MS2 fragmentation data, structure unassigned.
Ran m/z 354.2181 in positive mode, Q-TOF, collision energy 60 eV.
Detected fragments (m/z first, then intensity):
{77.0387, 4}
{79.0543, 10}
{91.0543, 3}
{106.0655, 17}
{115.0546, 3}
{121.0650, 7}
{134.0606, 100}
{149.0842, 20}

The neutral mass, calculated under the [M+H]+ assumption, is 354.2181 - 1.0073 = 353.2108 Da.
10 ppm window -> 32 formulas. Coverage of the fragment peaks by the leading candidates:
C21H27N3O2 +1.4 ppm, 100%
C18H28FN3O3 -1.8 ppm, 100%
C19H32NO3P -3.3 ppm, 100%
Result: C21H27N3O2 (+1.4 ppm, RDBE 10). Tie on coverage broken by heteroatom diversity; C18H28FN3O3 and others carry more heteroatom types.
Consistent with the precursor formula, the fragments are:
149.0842 C9H11NO+, loss of C12H17N2O
134.0606 C8H8NO+, loss of C13H20N2O
121.0650 C8H9O+, loss of C13H19N3O
115.0546 C9H7+, loss of C12H21N3O2
106.0655 C7H8N+, loss of C14H20N2O2
91.0543 C7H7+, loss of C14H21N3O2; benzyl/tropylium
79.0543 C6H7+, loss of C15H21N3O2
77.0387 C6H5+, loss of C15H23N3O2; phenyl
These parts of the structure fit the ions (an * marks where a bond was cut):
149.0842 *NCC(*)c1ccc(OC)cc1
134.0606 *C(C(N)=O)c1ccccc1
121.0650 *C(*)c1ccc(OC)cc1
106.0655 *NC(*)c1ccccc1
Assigned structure C1CCCN1C(CNC(C(N)=O)c1ccccc1)c1ccc(OC)cc1; molecular formula C21H27N3O2.
